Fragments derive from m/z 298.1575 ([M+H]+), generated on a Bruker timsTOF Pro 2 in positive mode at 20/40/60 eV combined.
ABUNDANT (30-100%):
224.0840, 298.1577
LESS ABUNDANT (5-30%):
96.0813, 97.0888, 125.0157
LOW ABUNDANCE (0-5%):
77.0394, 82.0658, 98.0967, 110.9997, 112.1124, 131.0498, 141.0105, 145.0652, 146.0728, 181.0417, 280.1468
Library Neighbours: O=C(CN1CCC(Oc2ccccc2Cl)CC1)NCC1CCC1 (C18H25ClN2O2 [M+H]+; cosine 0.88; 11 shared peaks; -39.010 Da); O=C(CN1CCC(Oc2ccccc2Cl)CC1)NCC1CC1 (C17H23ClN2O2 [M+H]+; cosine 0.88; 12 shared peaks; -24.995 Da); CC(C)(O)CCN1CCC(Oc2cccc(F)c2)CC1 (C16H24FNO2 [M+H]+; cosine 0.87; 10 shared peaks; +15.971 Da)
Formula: C16H24ClNO2
Fragments: 224.0840 C12H15ClNO+, 97.0888 C6H11N+, 96.0813 C6H10N+
Diagnostic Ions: 125.0157 = chlorobenzyl
Rdbe: 5
Smiles: CC(C)(O)CCN1CCC(Oc2ccccc2Cl)CC1
